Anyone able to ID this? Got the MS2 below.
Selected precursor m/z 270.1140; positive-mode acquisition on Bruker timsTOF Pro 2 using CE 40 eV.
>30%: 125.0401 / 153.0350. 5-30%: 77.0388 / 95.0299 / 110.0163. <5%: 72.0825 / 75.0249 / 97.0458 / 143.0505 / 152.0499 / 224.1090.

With [M+H]+ as the ion type, we get M = 270.1140 - 1.0073 = 269.1067.
19 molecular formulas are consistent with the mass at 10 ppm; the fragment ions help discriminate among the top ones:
C13H16FNO4 +1.4 ppm, 99%
C7H20N5O2PS -3.0 ppm, 83%
C9H15N7OS +3.1 ppm, 88%
C16H15NO3 +5.7 ppm, 93%
m/z 95.0299 -> C6H4F+ (from C13H16FNO4); no match within C16H15NO3.
Final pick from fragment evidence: C13H16FNO4, at +1.4 ppm, RDBE 6.
Assigned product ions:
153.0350 C8H6FO2+, loss of C5H11NO2
125.0401 C7H6FO+, loss of C6H11NO3
110.0163 C6H3FO+, loss of C7H14NO3
95.0299 C6H4F+, loss of C7H13NO4
77.0388 C6H5+, loss of C7H12FNO4; phenyl
Annotated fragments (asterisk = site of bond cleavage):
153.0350 *C(=O)c1ccc(F)c(OC)c1
125.0401 *c1ccc(F)c(OC)c1
110.0163 *Oc1cc(*)ccc1F
95.0299 *c1ccc(F)c(*)c1
Candidate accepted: COc1cc(C(=O)NCC(C)(C)C(=O)O)ccc1F, C13H16FNO4.
